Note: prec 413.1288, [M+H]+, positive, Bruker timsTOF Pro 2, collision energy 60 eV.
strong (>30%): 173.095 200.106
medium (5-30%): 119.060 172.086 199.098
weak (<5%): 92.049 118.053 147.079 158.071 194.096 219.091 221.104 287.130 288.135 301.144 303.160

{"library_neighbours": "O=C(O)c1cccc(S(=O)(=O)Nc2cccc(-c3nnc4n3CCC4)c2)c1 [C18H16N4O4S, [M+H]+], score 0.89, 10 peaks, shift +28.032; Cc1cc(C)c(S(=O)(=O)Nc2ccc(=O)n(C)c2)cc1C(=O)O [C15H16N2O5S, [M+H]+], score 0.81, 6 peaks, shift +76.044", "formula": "C20H20N4O4S", "smiles": "Cc1cc(C(=O)O)cc(S(=O)(=O)Nc2cccc(-c3nnc4n3CCC4)c2)c1C"}
